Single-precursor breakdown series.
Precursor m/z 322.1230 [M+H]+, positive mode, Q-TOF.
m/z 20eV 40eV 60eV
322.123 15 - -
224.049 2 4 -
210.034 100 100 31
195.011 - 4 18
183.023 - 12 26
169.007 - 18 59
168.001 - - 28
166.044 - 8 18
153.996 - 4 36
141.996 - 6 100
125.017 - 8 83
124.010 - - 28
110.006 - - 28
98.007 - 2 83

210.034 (C8H8N3O2S+) is most intense at low collision energy but is overtaken by 141.996 (C5H4NO2S+) at high collision energy.
Question: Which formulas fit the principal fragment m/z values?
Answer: 210.034 C8H8N3O2S+; 195.011 C9H7O3S+; 166.044 C7H8N3S+; 153.996 C6H4NO2S+; 141.996 C5H4NO2S+; 110.006 C5H4NS+; 98.007 C4H4NS+
Question: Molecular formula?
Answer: C15H19N3O3S
Question: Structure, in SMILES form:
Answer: COC1CCCCC1OC(=O)c1cnc(-c2cnn(C)c2)s1
